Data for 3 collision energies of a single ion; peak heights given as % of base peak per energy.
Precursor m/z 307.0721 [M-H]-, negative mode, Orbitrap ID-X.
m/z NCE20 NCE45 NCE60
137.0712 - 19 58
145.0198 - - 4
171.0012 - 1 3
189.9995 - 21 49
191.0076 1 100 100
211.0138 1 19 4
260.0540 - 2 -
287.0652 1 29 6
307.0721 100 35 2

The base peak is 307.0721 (C15H13F2N2OS-) when the collision energy is low and 191.0076 (C9H4FN2S-) when it is high.
Determine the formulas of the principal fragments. 287.0652 C15H12FN2OS-, 211.0138 C9H5F2N2S-, 191.0076 C9H4FN2S-, 189.9995 C9H3FN2S-
Deduce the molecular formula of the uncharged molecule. C15H14F2N2OS
Enter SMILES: O=C(Nc1nc(-c2ccc(F)cc2F)cs1)C1CCCC1
What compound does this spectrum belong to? N-[4-(2,4-difluorophenyl)-1,3-thiazol-2-yl]cyclopentanecarboxamide
